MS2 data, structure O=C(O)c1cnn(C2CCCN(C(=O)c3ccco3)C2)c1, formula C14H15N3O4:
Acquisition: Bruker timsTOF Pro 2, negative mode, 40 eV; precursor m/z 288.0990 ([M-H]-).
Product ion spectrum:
**dominant (> 30 %)** 67.0309
**intermediate (5–30 %)** 117.0467,119.0599,133.0414,176.0748
**minor (≤ 5 %)** 77.0410,93.0002,96.0460,105.0358,110.0232,130.0546,196.0920,202.0978
CCS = 176.7
